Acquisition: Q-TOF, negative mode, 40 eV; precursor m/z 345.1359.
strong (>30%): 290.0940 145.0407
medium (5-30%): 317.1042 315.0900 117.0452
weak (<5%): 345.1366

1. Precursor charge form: [M-H]-
2. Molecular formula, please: C20H18N4O2
3. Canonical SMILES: O=C(Nc1cccc2c1CN(C1CC1)C2)c1n[nH]c2ccccc2c1=O
